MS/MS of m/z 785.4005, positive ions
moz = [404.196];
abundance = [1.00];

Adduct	[2M+Na]+
Formula	C22H27N3O3
Instrument	Bruker timsTOF Pro 2
Collision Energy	40 eV
Ccs	290.1
